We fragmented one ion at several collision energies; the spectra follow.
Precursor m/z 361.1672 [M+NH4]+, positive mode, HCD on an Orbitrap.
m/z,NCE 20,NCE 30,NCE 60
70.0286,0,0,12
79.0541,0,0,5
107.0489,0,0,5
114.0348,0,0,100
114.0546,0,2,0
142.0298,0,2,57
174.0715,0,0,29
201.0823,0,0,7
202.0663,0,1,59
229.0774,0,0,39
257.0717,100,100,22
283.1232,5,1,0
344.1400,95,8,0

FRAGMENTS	344.1400 C18H19FN3O3+, 257.0717 C14H10FN2O2+, 229.0774 C13H10FN2O+, 70.0286 C3H4NO+
FORMULA	C18H18FN3O3
SMILES	Cc1ccc(NC(=O)c2ccc(F)cn2)cc1C(=O)N1CCOCC1
